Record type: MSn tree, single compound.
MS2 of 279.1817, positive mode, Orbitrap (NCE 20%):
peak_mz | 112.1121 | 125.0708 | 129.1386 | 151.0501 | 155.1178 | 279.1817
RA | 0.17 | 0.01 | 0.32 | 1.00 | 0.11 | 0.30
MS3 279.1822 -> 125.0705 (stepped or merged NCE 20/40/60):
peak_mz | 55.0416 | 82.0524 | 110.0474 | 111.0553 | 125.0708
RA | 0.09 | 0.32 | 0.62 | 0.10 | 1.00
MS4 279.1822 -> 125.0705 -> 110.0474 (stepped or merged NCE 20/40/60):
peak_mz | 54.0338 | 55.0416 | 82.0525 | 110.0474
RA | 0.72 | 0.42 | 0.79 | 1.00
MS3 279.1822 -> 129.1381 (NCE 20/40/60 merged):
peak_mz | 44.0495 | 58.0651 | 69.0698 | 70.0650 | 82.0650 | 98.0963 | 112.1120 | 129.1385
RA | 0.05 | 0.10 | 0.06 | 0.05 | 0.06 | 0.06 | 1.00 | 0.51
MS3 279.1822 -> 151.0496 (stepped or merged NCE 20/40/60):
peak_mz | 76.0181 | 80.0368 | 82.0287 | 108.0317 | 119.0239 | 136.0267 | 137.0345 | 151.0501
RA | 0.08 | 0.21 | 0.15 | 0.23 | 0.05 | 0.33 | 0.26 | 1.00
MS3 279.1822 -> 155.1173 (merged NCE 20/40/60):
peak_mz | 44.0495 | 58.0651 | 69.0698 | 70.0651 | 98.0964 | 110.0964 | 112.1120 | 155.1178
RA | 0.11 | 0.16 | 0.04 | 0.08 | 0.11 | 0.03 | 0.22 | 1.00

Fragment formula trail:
C14H23N4O2+ -(C8H14N2O)-> C6H9N2O+ -(CH3)-> C5H6N2O+
C14H23N4O2+ -(C7H6N2O2)-> C7H17N2+
C14H23N4O2+ -(C7H16N2)-> C7H7N2O2+
C14H23N4O2+ -(C6H8N2O)-> C8H15N2O+
{"adduct": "[M+H]+", "formula": "C14H22N4O2", "smiles": "COc1ccc(NC(=O)NCC2CCN(C)CC2)cn1"}
